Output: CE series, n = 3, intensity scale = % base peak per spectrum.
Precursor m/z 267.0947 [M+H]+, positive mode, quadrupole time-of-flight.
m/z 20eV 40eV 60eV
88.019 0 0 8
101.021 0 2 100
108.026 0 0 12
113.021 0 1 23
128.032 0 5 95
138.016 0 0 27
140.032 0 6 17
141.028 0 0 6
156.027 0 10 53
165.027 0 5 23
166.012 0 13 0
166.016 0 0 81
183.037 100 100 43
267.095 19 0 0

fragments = 183.037 C8H5F2N2O+; 166.012 C8H2F2NO+; 165.027 C8H3F2N2+
formula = C13H12F2N2O2
smiles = O=c1c2cc(F)c(F)cc2ncn1CC1(O)CCC1
